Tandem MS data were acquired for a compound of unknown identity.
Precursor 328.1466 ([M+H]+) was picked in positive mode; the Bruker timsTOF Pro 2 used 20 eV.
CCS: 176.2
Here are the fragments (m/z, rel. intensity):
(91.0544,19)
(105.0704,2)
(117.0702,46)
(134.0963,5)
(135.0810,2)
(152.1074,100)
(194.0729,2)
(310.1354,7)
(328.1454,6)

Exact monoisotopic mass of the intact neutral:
327.1383
What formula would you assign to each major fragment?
310.1354 C18H17FN3O+; 152.1074 C9H14NO+; 134.0963 C9H12N+; 117.0702 C9H9+; 91.0544 C7H7+
What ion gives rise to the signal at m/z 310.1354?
C18H17FN3O+
Chemical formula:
C18H18FN3O2
rdbe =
11
Tentative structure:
N#Cc1ccc(F)c(CNC(=O)NC(CO)Cc2ccccc2)c1
